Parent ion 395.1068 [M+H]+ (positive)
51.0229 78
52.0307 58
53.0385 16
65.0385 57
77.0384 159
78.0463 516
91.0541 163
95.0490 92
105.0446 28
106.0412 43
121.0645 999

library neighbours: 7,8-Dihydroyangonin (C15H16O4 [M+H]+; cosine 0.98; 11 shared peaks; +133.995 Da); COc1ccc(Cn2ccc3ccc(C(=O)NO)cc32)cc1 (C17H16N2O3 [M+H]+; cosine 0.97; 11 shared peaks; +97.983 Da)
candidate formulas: C19H12F2N6O2 (+1.4 ppm), C21H18N2O4S (+2.0 ppm), C18H17ClF2N4O2 (-3.3 ppm); 94 CHNOPSFCl formulas within 5 ppm
formula: C21H18N2O4S
diagnostic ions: 121.0645 = methoxybenzyl; 91.0541 = benzyl/tropylium; 77.0384 = phenyl
smiles: C1(N(Cc2ccc(OC)cc2)c2ccc(O)cc2)=NS(=O)(=O)c2ccccc21
instrument: Orbitrap ID-X, MSn scans merged into one pseudo-MS2
collision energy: NCE 15/20/40/60 merged
